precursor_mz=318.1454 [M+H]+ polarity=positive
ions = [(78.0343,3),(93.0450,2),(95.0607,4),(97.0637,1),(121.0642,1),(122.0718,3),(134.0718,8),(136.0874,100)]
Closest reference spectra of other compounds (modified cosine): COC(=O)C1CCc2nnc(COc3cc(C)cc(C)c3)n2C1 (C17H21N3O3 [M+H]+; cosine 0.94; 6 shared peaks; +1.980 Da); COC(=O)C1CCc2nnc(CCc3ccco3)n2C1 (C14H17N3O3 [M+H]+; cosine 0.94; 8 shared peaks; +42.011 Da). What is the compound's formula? C16H19N3O4. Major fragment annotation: 136.0874 C7H10N3+; 134.0718 C7H8N3+. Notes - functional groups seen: ester, methoxy, benzene ring. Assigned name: methyl 3-[(4-methoxyphenoxy)methyl]-5H,6H,7H,8H-[1,2,4]triazolo[4,3-a]pyridine-6-carboxylate. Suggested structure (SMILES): COC(=O)C1CCc2nnc(COc3ccc(OC)cc3)n2C1. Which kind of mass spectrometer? Bruker timsTOF Pro 2. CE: 60 eV. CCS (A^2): 176.9.
